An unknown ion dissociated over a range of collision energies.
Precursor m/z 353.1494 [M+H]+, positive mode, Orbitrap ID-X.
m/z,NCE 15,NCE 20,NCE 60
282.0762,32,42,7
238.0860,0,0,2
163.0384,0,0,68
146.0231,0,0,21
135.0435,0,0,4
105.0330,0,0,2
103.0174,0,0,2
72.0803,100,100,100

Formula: C20H20N2O4
Smiles: C(=O)(OC)c1ccc(C(=O)Nc2ccccc2C(=O)N2CCCC2)cc1
